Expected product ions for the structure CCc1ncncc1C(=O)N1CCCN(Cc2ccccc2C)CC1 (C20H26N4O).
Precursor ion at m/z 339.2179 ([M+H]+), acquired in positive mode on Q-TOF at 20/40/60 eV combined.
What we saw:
339.2186(45) C20H27N4O+, 105.0703(100) C8H9+, 103.0549(7) C8H7+,
79.0550(6) C6H7+, 77.0391(7) C6H5+
CCS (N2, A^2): 179.8
